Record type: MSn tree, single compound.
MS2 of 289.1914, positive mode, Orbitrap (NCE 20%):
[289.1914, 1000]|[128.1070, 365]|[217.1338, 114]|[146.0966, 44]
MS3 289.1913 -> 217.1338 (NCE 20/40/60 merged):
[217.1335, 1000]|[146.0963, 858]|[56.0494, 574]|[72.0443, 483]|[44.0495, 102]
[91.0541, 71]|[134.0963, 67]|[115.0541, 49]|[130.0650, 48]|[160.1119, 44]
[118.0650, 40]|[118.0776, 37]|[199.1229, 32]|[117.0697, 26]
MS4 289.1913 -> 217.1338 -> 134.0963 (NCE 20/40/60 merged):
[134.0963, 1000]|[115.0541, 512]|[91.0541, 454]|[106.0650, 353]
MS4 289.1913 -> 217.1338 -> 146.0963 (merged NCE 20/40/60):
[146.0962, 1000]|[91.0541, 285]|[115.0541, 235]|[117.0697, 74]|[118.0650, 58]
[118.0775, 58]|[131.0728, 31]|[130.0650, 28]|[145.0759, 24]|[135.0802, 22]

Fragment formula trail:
C17H25N2O2+ -(C4H8O)-> C13H17N2O+ -(C4H5NO)-> C9H12N+
C17H25N2O2+ -(C4H8O)-> C13H17N2O+ -(C3H5NO)-> C10H12N+
adduct	[M+H]+
formula	C17H24N2O2
smiles	CC1(C)COCCN1CC(=O)Nc1ccc2c(c1)CCC2
